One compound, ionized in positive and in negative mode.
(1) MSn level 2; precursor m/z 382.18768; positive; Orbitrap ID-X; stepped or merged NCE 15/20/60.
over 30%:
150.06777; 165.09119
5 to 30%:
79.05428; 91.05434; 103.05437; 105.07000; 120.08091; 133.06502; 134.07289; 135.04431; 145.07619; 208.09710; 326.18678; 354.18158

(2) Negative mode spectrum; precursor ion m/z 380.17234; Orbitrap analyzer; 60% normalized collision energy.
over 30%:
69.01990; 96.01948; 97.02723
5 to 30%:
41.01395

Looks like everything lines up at 381.1804 from 382.18768 as [M+H]+; 381.1796 from 380.17234 as [M-H]- neutral.
Formula	C20H23N5O3
Fragments	from the [M+H]+ precursor, 208.09710 C11H14NO3+, 165.09119 C10H13O2+, 150.06777 C9H10O2+, 134.07289 C9H10O+, 105.07000 C8H9+
Smiles	c1cccc(CC(C(=O)NCCc2ccc(OC)c(OC)c2)n2cnnn2)c1
